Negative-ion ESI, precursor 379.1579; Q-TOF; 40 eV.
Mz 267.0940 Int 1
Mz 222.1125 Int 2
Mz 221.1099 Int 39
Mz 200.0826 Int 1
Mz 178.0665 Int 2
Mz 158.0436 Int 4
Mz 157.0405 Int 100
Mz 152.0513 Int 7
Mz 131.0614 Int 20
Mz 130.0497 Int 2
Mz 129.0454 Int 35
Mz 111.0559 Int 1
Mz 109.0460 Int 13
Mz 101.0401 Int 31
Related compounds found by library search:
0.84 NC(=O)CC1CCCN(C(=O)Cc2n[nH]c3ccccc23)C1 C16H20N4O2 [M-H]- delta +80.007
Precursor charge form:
[M-H]-
Exact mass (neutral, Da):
380.1649
Possible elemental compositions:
C21H21FN4O2 (+0.8 ppm), C16H24F4N4S (-1.6 ppm), C9H24F3N8O3P (-2.5 ppm), C14H26F2N6S2 (+6.1 ppm), C20H29ClN2OS (-9.8 ppm); 96 CHNOPSFCl formulas within 10 ppm
Which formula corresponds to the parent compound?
C21H21FN4O2
Can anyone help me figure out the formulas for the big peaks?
221.1099 C12H14FN2O-; 157.0405 C9H5N2O-; 152.0513 C8H7FNO-; 131.0614 C8H7N2-; 129.0454 C8H5N2-; 109.0460 C7H6F-; 101.0401 C8H5-
Inferred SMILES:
Cc1ccc(C(=O)N2CCN(C(=O)Cc3n[nH]c4ccccc34)CC2)cc1F
